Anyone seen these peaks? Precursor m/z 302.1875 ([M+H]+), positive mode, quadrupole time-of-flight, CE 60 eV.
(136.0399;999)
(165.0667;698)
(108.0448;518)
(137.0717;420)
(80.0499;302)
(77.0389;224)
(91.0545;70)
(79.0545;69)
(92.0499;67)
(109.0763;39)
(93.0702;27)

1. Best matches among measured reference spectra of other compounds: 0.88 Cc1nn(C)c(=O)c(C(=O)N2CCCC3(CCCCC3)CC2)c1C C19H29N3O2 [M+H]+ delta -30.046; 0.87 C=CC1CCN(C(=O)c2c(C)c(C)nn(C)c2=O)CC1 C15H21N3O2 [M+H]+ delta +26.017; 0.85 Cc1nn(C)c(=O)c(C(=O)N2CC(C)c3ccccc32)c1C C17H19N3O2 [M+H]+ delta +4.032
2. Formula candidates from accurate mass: C17H23N3O2 (+4.0 ppm), C14H27ClF3N (+6.0 ppm), C14H27N3O2S (-7.2 ppm); 17 CHNOPSFCl formulas within 10 ppm
3. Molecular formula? C17H23N3O2
4. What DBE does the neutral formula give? 8
5. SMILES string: Cc1nn(C)c(=O)c(C(=O)N2CC(C3CC3)C2C2CC2)c1C
